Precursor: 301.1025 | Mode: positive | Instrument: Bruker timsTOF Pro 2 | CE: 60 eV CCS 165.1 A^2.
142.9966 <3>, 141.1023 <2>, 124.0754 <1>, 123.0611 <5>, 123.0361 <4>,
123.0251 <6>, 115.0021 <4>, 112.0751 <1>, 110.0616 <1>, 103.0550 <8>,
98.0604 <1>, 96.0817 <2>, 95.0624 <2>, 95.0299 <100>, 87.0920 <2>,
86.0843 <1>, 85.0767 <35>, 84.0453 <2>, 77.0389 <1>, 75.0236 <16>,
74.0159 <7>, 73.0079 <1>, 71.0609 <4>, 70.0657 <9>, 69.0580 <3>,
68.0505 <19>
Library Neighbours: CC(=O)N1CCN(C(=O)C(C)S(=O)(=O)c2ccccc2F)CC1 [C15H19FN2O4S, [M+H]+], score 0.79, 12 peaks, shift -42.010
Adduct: [M+H]+
Candidate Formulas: C8H21ClN6S2 (-1.8 ppm), C13H17FN2O3S (+2.8 ppm), C16H13F5 (+4.9 ppm); 47 CHNOPSFCl formulas within 10 ppm
Formula: C13H17FN2O3S
Precursor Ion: C13H18FN2O3S+
Fragments: 95.0299 C6H4F+; 85.0767 C4H9N2+; 68.0505 C4H6N+
Diagnostic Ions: 70.0657 = pyrrolinium (proline/pyrrolidine immonium)
Smiles: c1cc(S(=O)(=O)C(C)C(=O)N2CCC(N)C2)ccc1F
